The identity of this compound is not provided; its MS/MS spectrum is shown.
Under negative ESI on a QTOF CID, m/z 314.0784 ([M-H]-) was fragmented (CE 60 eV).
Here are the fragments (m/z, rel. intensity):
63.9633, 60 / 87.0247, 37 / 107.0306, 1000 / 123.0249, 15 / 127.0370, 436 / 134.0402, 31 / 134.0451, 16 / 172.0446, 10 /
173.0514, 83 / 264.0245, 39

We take [M-H]-, so the intact neutral weighs 314.0784 + 1.0073 = 315.0857 Da.
52 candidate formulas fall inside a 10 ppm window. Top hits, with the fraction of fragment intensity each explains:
C14H19FNO2PS -0.4 ppm, 100%
C13H15F2N3O2S +1.2 ppm, 100%
C13H18FN3OS2 -5.9 ppm, 97%
Result: C13H15F2N3O2S (+1.2 ppm, RDBE 7). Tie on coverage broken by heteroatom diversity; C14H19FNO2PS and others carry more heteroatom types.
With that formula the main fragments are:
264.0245 C11H7FN3O2S-, loss of C2H7F
134.0402 C3H8N3OS-, loss of C10H6F2O
127.0370 C7H5F2-, loss of C6H9N3O2S
107.0306 C7H4F-, loss of C6H10FN3O2S
63.9633 O2S-, loss of C13H14F2N3
Substructure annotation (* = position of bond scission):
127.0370 *c1cc(C)c(F)cc1F
Verdict: N-(3-ethyl-1-methyl-1H-pyrazol-4-yl)-2,4-difluoro-5-methylbenzene-1-sulfonamide, formula C13H15F2N3O2S, SMILES CCc1nn(C)cc1NS(=O)(=O)c1cc(C)c(F)cc1F.
